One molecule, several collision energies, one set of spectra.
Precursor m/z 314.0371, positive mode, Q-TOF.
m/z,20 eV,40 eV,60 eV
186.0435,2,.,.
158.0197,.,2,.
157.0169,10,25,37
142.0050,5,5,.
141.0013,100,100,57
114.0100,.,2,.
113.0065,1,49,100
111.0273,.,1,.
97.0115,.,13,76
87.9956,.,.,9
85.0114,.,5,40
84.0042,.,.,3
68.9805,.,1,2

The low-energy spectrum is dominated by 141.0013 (C6H5O2S+), the high-energy spectrum by 113.0065 (C5H5OS+).
adduct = [M+H]+
formula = C12H12ClN3O3S
smiles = Cc1c(Cl)c(C(=O)NCc2ccc(C(=O)O)s2)nn1C
